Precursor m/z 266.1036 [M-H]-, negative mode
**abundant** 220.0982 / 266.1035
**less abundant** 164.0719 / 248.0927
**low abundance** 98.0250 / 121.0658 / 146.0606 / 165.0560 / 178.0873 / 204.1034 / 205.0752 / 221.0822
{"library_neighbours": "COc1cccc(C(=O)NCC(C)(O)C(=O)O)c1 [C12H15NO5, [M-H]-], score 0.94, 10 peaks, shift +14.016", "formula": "C13H17NO5", "fragments": "248.0927 C13H14NO4-, 220.0982 C12H14NO3-, 164.0719 C9H10NO2-", "neutral_losses": "H2O (water) to 248.0927; CH2O2 (formic acid (or H2O + CO)) to 220.0982", "smiles": "COCc1ccc(C(=O)NCC(C)(O)C(=O)O)cc1", "name": "2-hydroxy-3-{[4-(methoxymethyl)phenyl]formamido}-2-methylpropanoic acid", "instrument": "Bruker timsTOF Pro 2", "collision_energy": "stepped 20/40/60 eV", "ccs": "167.3"}
